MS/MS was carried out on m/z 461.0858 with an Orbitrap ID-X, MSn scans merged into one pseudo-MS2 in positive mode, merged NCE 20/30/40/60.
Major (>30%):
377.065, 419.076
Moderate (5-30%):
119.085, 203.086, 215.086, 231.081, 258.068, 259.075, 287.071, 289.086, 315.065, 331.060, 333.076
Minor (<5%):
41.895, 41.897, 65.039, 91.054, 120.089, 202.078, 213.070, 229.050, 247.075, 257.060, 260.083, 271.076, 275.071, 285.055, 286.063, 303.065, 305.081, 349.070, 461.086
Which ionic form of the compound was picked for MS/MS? [M+H]+. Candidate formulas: C12H27Cl2N2O10P (+1.1 ppm), C25H16O9 (-2.0 ppm), C12H23ClFN8O2PS2 (-2.2 ppm), C19H21ClO11 (+2.8 ppm), C16H19Cl2FN8OS (+4.7 ppm); 212 CHNOPSFCl formulas within 5 ppm. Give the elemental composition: C25H16O9. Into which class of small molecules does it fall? 1-benzopyrans. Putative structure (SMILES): CC(=O)Oc1ccc2c(c1)Oc1cc(OC(C)=O)ccc1C21OC(=O)c2cc(C(=O)O)ccc21. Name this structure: 5-Carboxyfluorescein diacetate.
